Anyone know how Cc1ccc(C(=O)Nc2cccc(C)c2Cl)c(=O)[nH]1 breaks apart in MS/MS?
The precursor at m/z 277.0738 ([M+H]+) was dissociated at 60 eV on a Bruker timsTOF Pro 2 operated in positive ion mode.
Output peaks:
80.0497 100
136.0403 81
108.0448 76
195.0912 12
81.0338 8
223.0869 5
89.0400 4
66.0345 2
154.0664 2
Collision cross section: 160.1
